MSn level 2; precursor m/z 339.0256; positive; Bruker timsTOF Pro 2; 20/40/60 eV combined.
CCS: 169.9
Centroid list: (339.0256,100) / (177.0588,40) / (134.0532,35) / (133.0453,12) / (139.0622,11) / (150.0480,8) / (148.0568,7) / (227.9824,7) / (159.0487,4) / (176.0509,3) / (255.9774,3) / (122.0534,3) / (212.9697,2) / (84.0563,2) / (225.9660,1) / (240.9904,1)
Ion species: [M+H]+
What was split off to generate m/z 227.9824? C4H5N3O
Determine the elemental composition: C13H12BrFN4O
SMILES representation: Cn1nncc1C(=O)N1CCc2c(Br)ccc(F)c2C1
